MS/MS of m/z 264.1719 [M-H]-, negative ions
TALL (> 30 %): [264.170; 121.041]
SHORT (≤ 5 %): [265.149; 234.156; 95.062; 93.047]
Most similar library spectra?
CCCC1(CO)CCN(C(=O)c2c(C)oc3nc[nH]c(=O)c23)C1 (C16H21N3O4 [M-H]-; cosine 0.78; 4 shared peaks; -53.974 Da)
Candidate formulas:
C14H23N3O2 (+0.6 ppm), C12H28NO3P (-5.7 ppm), C13H28ClNO2 (-6.3 ppm); 8 CHNOPSFCl formulas within 10 ppm
Provide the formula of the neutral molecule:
C14H23N3O2
Assign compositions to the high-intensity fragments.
121.041 C6H5N2O-; 95.062 C5H7N2-
Structure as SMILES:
CCCC1(CO)CCN(C(=O)Cc2cc(C)[nH]n2)C1
MS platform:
Bruker timsTOF Pro 2
Energy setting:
20 eV
Collision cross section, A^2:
165.4
